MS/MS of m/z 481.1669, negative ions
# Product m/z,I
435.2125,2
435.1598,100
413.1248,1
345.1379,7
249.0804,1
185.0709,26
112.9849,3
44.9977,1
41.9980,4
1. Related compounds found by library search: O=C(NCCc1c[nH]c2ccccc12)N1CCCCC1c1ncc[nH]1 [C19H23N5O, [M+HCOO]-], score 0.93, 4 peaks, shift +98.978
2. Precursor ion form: [M+HCOO]-
3. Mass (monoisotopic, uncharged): 436.1681
4. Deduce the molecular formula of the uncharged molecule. C22H24N6O2S
5. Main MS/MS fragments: 435.1598 C22H23N6O2S-, 41.9980 CNO-
6. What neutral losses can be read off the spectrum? CH2O2 (formic acid from the adduct) to 435.1598
7. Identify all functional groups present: amide; benzene ring; indole; piperidine; pyrimidine
8. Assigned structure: CC1CCCN(c2nn3c(C(=O)NCCc4c[nH]c5ccccc45)cc(=O)nc3s2)C1
9. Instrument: Orbitrap ID-X
10. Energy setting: 20% (normalized)
